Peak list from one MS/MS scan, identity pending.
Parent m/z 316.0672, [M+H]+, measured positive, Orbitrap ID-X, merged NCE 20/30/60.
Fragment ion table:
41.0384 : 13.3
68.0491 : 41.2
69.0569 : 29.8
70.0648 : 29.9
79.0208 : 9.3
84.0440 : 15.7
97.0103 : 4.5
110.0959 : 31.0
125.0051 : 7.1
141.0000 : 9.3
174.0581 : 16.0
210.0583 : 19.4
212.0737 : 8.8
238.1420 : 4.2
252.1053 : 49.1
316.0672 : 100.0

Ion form [M+H]+; neutral M computed as 316.0672 - 1.0073 = 315.0599.
My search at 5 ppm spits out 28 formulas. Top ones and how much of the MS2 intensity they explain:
C13H17NO4S2 +0.1 ppm, 99%
C11H11F2N5O2S -0.7 ppm, 99%
C12H15FN3O2PS -2.3 ppm, 99%
C8H18ClN5O2S2 +2.8 ppm, 93%
Candidate C13H17NO4S2 preferred (+0.1 ppm, RDBE 6); candidates such as C11H11F2N5O2S achieve the same coverage only with more heteroatom kinds.
Formulas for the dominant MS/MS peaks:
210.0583 C10H12NO2S+, loss of C3H6O2S
174.0581 C7H12NO2S+, loss of C6H6O2S
141.0000 C6H5O2S+, loss of C7H13NO2S
70.0648 C4H8N+, loss of C9H10O4S2; pyrrolinium (proline/pyrrolidine immonium)
69.0569 C4H7N+, loss of C9H11O4S2
68.0491 C4H6N+, loss of C9H12O4S2
41.0384 C3H5+, loss of C10H13NO4S2
Output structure C1CC(S(=O)(=O)c2ccccc2)CN1S(=O)(=O)C1CC1, formula C13H17NO4S2.
